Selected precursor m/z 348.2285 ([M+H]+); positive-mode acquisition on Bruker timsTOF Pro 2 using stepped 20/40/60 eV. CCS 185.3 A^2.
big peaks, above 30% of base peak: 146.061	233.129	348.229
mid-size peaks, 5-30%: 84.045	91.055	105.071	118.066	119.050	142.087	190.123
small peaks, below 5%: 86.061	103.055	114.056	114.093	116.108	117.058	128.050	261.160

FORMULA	C19H29N3O3
RDBE	7
SMILES	CC1CN(C(=O)NCc2ccccc2CN2CCOCC2)CC(C)O1
